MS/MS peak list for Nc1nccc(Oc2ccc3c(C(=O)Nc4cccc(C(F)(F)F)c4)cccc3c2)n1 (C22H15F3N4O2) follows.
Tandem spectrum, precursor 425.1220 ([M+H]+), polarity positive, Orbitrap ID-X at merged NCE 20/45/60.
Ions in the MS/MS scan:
strong (>30%): 70.028 236.082 [C14H10N3O+] 264.077 [C15H10N3O2+] 425.122 [C22H16F3N4O2+]
medium (5-30%): 115.054 [C9H7+] 154.041 160.037 [C7H5F3N+] 168.026 [C8H4F2NO+] 195.055 208.087 [C13H10N3+] 221.071 [C14H9N2O+] 365.104 [C22H13N4O2+]
